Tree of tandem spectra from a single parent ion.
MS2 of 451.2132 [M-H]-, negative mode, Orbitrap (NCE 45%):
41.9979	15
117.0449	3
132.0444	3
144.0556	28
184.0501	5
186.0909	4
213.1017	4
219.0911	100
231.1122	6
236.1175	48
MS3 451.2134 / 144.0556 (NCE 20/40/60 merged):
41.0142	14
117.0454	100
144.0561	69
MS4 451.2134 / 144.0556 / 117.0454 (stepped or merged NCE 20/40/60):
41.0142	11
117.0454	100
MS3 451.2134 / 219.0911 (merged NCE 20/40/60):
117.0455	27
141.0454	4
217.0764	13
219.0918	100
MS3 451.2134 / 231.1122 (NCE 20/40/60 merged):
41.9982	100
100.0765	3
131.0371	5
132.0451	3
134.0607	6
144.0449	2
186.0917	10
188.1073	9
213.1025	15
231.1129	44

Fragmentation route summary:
C28H27N4O2-, minus C13H16N2O2 gives C15H11N2-
C28H27N4O2-, minus C15H12N2 gives C13H15N2O2-
{"formula": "C28H28N4O2", "smiles": "CC(C)C(C(=O)NC(Cc1ccccc1)c1nc2ccccc2[nH]1)N1Cc2ccccc2C1=O"}
